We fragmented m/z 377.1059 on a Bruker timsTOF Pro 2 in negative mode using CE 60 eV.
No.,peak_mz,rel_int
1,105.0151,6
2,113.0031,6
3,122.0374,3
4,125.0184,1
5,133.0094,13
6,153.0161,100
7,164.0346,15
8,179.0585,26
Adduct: [M-H]-
Neutral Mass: 378.1140
Formula: C17H16F2N4O4
Precursor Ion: C17H15F2N4O4-
Smiles: O=c1c2c(ncn2CCOC(=O)Cc2cccc(F)c2F)n(C)c(=O)n1C
